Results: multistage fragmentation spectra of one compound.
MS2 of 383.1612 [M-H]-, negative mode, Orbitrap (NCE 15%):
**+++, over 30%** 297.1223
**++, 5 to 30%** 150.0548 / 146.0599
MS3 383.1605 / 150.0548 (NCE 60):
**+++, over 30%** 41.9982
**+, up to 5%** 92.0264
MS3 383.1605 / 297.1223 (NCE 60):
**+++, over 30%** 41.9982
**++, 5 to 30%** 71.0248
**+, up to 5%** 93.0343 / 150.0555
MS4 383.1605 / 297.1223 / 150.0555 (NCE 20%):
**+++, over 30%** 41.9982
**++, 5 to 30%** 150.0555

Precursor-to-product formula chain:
C21H23N2O5-, minus C4H6O2 gives C17H17N2O3-, minus C9H9NO gives C8H8NO2-
1. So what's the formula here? C21H24N2O5
2. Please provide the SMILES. C(=O)(CCNC(=O)C(Cc1ccccc1)NC(=O)c1ccc(OC)cc1)OC
